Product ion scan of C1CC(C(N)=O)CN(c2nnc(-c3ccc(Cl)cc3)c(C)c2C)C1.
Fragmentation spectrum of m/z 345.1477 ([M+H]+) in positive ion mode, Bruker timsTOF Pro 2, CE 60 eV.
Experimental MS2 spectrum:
67.0543 40 C5H7+
80.0494 20 C5H6N+
94.0653 22 C6H8N+
108.0446 23 C6H6NO+
110.9999 34 C6H4Cl+
121.0764 25
138.0114 22
217.0525 50 C12H10ClN2+
234.0781 19 C12H13ClN3+
235.0635 100
244.0646 32 C13H11ClN3+
246.0789 28 C13H13ClN3+
258.0791 39 C14H13ClN3+
260.0850 31
272.0930 43 C15H15ClN3+
